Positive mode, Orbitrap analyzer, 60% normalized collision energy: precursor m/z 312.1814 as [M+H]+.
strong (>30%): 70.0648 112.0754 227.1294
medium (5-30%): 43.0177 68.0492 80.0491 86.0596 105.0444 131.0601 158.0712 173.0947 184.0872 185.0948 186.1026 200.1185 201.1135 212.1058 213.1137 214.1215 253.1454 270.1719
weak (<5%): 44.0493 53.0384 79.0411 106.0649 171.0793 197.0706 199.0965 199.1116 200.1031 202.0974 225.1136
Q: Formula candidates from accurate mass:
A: C13H26FNO6 (-0.9 ppm), C17H21N5O (-1.6 ppm), C9H23ClFN9 (-2.5 ppm), C14H27F2NO2S (+3.4 ppm); 9 CHNOPSFCl formulas within 5 ppm
Q: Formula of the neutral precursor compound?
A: C17H21N5O
Q: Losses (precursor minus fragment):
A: C2H2O (ketene) to 270.1719
Q: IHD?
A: 10
Q: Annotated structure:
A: CCc1cc(N2CCN(C(C)=O)CC2)nc(-c2ccncc2)n1
